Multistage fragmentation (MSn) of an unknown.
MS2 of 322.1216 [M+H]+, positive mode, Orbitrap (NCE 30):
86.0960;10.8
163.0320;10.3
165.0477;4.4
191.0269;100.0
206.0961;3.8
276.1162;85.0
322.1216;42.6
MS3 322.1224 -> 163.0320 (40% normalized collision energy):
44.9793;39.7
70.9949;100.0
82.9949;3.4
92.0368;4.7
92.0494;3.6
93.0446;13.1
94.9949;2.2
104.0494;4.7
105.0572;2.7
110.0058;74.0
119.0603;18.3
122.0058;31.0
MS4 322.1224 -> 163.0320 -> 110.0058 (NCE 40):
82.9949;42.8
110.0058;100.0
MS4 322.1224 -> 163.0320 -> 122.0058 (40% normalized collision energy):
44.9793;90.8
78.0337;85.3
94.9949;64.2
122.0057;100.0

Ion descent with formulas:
C15H20N3O3S+ -(C7H13NO3)-> C8H7N2S+ -(C3H3N)-> C5H4NS+
C15H20N3O3S+ -(C7H13NO3)-> C8H7N2S+ -(C2H3N)-> C6H4NS+
Which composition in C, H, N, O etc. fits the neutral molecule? C15H19N3O3S. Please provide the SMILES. Cc1nc(-n2cccc2)sc1C(=O)NC(CC(C)C)C(=O)O. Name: EiM08-09945.
